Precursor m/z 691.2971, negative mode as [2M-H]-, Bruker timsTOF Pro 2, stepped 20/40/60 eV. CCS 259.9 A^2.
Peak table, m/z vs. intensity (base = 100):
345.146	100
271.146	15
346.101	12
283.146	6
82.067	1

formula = C18H22N2O5
fragments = 345.146 C18H21N2O5-, 283.146 C17H19N2O2-, 271.146 C16H19N2O2-
smiles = O=C(c1ccc2c(c1)COC2)N1CCN(C2(C(=O)O)CCOC2)CC1
name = 3-[4-(1,3-dihydro-2-benzofuran-5-carbonyl)piperazin-1-yl]oxolane-3-carboxylic acid
